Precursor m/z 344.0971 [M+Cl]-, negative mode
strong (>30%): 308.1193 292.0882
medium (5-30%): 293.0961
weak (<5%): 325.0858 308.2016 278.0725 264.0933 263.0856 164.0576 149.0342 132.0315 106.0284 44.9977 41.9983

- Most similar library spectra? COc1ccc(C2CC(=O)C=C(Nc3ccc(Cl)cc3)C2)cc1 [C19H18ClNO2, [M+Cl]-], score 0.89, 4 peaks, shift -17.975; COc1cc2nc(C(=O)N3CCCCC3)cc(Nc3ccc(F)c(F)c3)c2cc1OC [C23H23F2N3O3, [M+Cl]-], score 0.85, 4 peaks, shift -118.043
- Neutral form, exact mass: 309.1277
- Which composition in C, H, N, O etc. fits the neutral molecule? C18H16FN3O
- Please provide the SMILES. CC(C)(C)c1nc2c3cc[nH]c(=O)c3c3cc(F)ccc3c2[nH]1
- Any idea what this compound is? Pyridone 6
- Which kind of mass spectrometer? Orbitrap ID-X, MSn scans merged into one pseudo-MS2
- Energy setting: stepped or merged NCE 15/20/40/60
